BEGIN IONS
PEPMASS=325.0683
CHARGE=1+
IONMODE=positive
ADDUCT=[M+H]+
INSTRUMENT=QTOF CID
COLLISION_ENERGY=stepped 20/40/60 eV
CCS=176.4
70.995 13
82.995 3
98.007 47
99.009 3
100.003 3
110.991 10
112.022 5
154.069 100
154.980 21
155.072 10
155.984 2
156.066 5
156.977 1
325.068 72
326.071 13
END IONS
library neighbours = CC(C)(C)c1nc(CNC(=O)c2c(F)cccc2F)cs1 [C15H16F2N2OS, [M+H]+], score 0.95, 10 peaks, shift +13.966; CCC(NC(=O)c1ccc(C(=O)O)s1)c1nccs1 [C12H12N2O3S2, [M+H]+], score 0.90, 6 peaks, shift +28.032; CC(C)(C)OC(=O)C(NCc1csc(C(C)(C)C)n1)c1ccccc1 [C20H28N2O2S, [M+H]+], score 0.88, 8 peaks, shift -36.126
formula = C14H16N2O3S2
smiles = N(Cc1csc(C(C)(C)C)n1)C(=O)c1ccc(C(=O)O)s1
